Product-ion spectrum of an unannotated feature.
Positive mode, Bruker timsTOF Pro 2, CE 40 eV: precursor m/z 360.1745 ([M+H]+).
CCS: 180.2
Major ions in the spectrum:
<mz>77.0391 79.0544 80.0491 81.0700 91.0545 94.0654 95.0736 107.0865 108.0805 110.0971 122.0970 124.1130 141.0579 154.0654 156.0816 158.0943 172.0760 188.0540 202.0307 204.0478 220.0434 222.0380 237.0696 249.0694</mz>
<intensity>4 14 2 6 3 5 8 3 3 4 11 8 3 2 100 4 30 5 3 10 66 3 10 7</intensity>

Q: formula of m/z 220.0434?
C11H10NO2S+
Going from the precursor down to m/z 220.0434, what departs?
C8H16N2
Candidate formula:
C19H25N3O2S
Identify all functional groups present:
primary amine; sulfonamide; benzene ring; pyridine; pyrrolidine
SMILES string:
Cc1cc(C)c2cccnc2c1S(=O)(=O)N1CC(CN)CC12CCC2
